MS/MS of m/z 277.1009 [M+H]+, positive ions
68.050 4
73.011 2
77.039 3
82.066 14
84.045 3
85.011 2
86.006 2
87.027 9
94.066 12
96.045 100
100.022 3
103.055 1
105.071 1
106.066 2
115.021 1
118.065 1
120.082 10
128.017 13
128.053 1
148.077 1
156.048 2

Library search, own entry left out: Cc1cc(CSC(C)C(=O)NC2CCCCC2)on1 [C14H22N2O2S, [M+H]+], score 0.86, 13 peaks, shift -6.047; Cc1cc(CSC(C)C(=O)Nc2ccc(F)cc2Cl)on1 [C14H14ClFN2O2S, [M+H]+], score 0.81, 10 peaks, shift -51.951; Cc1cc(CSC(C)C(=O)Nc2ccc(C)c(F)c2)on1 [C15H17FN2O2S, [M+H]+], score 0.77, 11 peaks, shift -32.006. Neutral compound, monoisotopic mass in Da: 276.0932. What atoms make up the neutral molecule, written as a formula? C14H16N2O2S. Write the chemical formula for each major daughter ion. 128.017 C5H6NOS+; 120.082 C8H10N+; 96.045 C5H6NO+; 94.066 C6H8N+; 87.027 C4H7S+. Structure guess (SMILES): S(Cc1cc(C)no1)C(C)C(=O)Nc1ccccc1. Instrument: Bruker timsTOF Pro 2. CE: 40 eV. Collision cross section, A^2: 158.1.
